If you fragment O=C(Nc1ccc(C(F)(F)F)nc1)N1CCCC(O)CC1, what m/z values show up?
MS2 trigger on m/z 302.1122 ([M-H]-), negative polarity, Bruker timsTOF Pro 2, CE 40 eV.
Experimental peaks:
HIGH [over 30%]: 161.033 [C6H4F3N2-], 187.013 [C7H2F3N2O-]
MID [5 to 30%]: 141.027 [C6H3F2N2-], 167.006 [C7HF2N2O-], 302.113 [C13H15F3N3O2-]
LOW [up to 5%]: 112.077 [C6H10NO-], 114.092 [C6H12NO-], 139.011 [C6HF2N2-]
